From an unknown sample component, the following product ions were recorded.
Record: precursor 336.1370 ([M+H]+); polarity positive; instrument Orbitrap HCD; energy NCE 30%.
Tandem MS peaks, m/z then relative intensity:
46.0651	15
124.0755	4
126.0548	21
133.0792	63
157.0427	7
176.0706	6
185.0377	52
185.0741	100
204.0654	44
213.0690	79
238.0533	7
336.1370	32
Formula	C16H21N3O3S
Groups	amide, lactam, methoxy, thioether, benzene ring
Smiles	CCN=C1SC(C(=O)Nc2ccccc2OC)CC(=O)N1CC
